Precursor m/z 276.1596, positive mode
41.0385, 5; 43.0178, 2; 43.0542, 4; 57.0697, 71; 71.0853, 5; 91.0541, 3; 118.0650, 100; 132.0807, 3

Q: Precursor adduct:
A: [M+H]+
Q: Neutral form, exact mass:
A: 275.1521
Q: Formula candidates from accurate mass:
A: C16H21NO3 (+0.7 ppm), C9H21N7OS (-1.8 ppm), C13H22FNO4 (-3.5 ppm), C11H22ClN5O (+3.8 ppm), C10H22N5O2P (+4.4 ppm); 6 CHNOPSFCl formulas within 5 ppm
Q: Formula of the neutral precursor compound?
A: C16H21NO3
Q: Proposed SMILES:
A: c1cccc2c1C(CC(=O)O)CN2C(=O)CC(C)(C)C
Q: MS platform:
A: Orbitrap ID-X
Q: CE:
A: NCE 60
